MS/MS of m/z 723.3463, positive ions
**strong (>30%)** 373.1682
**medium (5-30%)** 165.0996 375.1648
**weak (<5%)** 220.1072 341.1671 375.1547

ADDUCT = [2M+Na]+
NEUTRAL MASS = 350.1776
FORMULA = C17H26N4O2S
FRAGMENTS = 165.0996 C7H14N2NaO+
SMILES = NC(=O)CC1CCCN(C(=O)NCCc2nc3c(s2)CCCC3)C1
INSTRUMENT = Bruker timsTOF Pro 2
COLLISION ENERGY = 60 eV
CCS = 265.1
